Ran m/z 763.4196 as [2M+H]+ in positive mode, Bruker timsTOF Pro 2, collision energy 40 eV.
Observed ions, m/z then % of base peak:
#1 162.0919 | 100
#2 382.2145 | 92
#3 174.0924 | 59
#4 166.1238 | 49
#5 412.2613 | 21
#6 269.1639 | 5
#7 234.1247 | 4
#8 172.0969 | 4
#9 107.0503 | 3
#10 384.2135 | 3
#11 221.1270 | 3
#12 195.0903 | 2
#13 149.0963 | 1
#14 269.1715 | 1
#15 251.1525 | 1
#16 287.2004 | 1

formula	C22H27N3O3
precursor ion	C44H55N6O6+
fragments	382.2145 C22H28N3O3+; 174.0924 C11H12NO+; 162.0919 C10H12NO+
smiles	CC(CCc1ccc(O)cc1)NC(=O)NCc1ccc(N2CCCC2=O)cc1
name	3-[4-(4-hydroxyphenyl)butan-2-yl]-1-{[4-(2-oxopyrrolidin-1-yl)phenyl]methyl}urea
